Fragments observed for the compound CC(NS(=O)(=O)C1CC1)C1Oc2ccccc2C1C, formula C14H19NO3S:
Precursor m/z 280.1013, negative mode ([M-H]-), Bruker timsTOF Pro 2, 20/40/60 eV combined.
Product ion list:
+++ >30% | 280.101 120.012
++ 5-30% | 160.043 105.002 79.982 133.066
Ion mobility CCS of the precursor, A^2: 164.2
